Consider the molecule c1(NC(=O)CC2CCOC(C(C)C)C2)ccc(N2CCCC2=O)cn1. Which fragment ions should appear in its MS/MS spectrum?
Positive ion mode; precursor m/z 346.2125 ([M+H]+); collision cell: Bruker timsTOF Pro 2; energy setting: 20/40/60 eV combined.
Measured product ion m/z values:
+++, > 30 %: [178.098 [C9H12N3O+] 346.213 [C19H28N3O3+]]
++, 5–30 %: [161.072 [C9H9N2O+] 204.078 [C10H10N3O2+] 328.203 [C19H26N3O2+]]
+, ≤ 5 %: [109.102 [C8H13+]]
CCS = 195.7
